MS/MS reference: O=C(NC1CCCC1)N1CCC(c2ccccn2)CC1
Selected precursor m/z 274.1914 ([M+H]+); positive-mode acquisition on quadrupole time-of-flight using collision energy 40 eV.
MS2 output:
# Medium (5 to 30%)
117.0576 118.0654 130.0656 131.0733 161.1077 163.1235 189.1027
# Large (over 30%)
146.0969
